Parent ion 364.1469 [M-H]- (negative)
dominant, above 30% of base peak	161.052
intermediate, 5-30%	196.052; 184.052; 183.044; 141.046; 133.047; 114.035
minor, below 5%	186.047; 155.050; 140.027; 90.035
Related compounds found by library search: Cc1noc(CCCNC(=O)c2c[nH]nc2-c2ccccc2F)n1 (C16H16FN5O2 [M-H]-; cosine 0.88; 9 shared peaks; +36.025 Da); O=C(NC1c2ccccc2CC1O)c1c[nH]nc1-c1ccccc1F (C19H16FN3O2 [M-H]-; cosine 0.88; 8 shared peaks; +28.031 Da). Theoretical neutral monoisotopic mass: 365.1540. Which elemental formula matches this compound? C21H20FN3O2. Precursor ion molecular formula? C21H19FN3O2-. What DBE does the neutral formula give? 13. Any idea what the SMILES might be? N(CC1CCOC1c1ccccc1)C(=O)c1c[nH]nc1-c1ccccc1F. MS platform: Bruker timsTOF Pro 2. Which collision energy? 60 eV. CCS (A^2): 201.7.
